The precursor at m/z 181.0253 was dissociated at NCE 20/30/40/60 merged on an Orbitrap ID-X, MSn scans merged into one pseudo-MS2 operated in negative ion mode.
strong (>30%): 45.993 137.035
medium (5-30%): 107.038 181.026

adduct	[M-H]-
formula	C7H6N2O4
rdbe	6
smiles	Nc1ccc([N+](=O)[O-])cc1C(=O)O
name	2-AMINO-5-NITROBENZOIC ACID
